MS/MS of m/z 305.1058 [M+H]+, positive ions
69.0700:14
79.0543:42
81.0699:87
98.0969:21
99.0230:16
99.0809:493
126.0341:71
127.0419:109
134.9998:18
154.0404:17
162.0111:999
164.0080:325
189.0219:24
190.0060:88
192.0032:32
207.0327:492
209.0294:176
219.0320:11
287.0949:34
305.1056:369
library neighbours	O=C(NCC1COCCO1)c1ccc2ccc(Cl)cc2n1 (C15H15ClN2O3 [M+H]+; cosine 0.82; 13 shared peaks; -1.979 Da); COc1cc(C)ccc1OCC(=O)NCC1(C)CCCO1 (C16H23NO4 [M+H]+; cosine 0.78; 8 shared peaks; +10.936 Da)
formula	C16H17ClN2O2
fragments	207.0327 C10H8ClN2O+, 162.0111 C9H5ClN+, 99.0809 C6H11O+
rdbe	9
smiles	Clc1ccc2ccc(C(=O)NCC3(C)CCCO3)nc2c1
instrument	Bruker timsTOF Pro 2
collision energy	20/40/60 eV combined
ccs	172.7
